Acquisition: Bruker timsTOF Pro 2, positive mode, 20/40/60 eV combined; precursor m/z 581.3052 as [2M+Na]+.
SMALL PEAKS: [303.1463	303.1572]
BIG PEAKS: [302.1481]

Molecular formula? C14H21N3O3. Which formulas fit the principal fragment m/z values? 302.1481 C14H21N3NaO3+.
